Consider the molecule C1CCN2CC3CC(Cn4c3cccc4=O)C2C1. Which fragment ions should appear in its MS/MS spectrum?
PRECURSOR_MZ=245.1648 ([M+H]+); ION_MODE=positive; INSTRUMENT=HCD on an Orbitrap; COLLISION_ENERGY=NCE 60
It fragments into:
98.0960/1.00 [C6H12N+]
70.0647/0.08 [C4H8N+]
245.1650/0.08 [C15H21N2O+]
96.0803/0.04 [C6H10N+]
148.1117/0.02 [C10H14N+]
